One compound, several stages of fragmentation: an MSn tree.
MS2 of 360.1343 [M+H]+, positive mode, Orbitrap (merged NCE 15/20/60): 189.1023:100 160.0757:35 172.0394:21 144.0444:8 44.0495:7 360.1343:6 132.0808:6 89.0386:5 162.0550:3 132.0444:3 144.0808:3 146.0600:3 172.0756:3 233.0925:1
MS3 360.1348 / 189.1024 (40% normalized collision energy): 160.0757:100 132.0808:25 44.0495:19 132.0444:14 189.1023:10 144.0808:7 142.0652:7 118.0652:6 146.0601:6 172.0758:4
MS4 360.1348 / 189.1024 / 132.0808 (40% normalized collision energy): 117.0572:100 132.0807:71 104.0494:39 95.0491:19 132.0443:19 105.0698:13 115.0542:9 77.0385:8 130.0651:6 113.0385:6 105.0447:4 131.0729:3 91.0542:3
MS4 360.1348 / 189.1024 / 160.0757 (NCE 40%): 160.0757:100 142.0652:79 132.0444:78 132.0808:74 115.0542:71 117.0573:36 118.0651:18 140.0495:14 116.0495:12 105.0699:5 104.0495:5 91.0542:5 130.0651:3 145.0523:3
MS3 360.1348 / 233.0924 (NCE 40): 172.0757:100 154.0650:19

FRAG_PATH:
C21H18N3O3+, minus C10H5NO2 gives C11H13N2O+, minus C2H3NO gives C9H10N+
C21H18N3O3+, minus C10H5NO2 gives C11H13N2O+, minus CH3N gives C10H10NO+
Formula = C21H17N3O3
Smiles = c1ccc2c(c1)C1(CCN(C(=O)c3c[nH]c(=O)c4ccccc34)C1)C(=O)N2
